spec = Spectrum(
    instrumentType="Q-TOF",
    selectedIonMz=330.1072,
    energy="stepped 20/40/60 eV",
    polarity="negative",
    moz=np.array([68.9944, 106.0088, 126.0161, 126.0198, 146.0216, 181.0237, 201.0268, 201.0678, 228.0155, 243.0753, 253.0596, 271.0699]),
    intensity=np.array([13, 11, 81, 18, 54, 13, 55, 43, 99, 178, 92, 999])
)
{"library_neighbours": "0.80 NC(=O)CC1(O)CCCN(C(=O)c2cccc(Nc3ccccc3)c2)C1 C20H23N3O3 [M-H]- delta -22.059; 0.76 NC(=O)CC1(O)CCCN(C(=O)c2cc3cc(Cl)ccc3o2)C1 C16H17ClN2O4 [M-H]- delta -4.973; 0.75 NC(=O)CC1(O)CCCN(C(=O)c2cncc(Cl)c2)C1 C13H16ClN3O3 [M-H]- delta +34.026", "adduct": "[M-H]-", "candidate_formulas": "C14H16F3N3O3 (+0.3 ppm), C18H19FNO2P (+2.2 ppm), C13H22N3O3PS (+7.6 ppm); 58 CHNOPSFCl formulas within 10 ppm", "formula": "C14H16F3N3O3", "fragments": "271.0699 C12H10F3N2O2-; 253.0596 C12H8F3N2O-; 243.0753 C11H10F3N2O-; 228.0155 C9H3F3N2O2-; 126.0161 C6H2F2N-", "smiles": "NC(=O)CC1(O)CCCN(C(=O)c2cccc(C(F)(F)F)n2)C1", "name": "2-{3-hydroxy-1-[6-(trifluoromethyl)pyridine-2-carbonyl]piperidin-3-yl}acetamide"}
